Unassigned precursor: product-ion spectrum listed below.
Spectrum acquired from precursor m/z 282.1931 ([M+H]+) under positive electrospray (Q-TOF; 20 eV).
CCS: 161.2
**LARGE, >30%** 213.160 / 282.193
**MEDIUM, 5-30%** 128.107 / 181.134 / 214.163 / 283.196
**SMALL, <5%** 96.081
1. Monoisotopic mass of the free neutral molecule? 281.1852
2. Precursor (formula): C13H24N5O2+
3. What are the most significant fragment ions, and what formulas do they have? 213.160 C11H21N2O2+; 181.134 C10H17N2O+; 128.107 C7H14NO+; 96.081 C6H10N+
4. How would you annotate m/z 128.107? C7H14NO+
5. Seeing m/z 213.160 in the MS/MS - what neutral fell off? C2H3N3
6. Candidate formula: C13H23N5O2
7. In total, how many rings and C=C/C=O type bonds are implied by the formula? 5
8. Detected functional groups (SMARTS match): amide, methoxy, tertiary amine, pyrrolidine
9. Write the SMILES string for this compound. n1cncn1CCC(=O)N(C)CC1CC(OC)CN1C
10. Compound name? N-{[(2S,4S)-4-methoxy-1-methylpyrrolidin-2-yl]methyl}-N-methyl-3-(1H-1,2,4-triazol-1-yl)propanamide
